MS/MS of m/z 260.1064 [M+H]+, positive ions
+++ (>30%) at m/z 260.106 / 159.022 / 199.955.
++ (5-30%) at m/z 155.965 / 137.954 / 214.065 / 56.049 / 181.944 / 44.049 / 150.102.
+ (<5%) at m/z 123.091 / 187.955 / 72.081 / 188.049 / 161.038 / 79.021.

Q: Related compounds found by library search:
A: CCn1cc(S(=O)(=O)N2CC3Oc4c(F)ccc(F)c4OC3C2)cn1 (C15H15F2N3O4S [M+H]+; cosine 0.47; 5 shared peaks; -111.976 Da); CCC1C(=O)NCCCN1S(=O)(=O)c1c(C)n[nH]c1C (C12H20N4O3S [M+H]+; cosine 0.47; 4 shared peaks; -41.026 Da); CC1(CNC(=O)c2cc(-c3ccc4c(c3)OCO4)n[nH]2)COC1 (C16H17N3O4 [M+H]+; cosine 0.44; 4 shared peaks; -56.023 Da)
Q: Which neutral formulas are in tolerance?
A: C10H17N3O3S (+0.2 ppm), C10H14F5NO (-1.7 ppm), C8H19FNO5P (+2.5 ppm), C7H18FN3O4S (-4.2 ppm); 12 CHNOPSFCl formulas within 5 ppm
Q: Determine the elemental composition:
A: C10H17N3O3S
Q: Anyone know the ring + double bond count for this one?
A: 4
Q: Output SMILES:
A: CCOC1CN(S(=O)(=O)c2c(C)cnn2C)C1
Q: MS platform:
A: Orbitrap ID-X
Q: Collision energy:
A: NCE 20
